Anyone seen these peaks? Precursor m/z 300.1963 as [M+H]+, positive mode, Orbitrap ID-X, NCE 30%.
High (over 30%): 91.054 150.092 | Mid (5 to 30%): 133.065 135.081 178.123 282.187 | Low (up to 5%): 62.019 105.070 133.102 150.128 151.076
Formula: C19H25NO2
Class: Benzenoids > Benzene and substituted derivatives > Phenylpropanes
Smiles: CC(CCc1ccccc1)NC(C)C(O)c1ccc(O)cc1
Name: Lopac-N-153
